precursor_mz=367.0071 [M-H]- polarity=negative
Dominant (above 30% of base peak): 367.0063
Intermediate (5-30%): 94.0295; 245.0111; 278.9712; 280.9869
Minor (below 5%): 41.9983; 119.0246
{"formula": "C16H14Cl2N2O2S", "precursor_ion": "C16H13Cl2N2O2S-", "groups": "amide, thioether, benzene ring, pyridine, aryl chloride", "smiles": "O=C(Nc1cccc(Cl)c1Cl)c1ccc(OC2CCSC2)nc1", "instrument": "Orbitrap ID-X, MSn scans merged into one pseudo-MS2", "collision_energy": "merged NCE 20/30/40/60"}
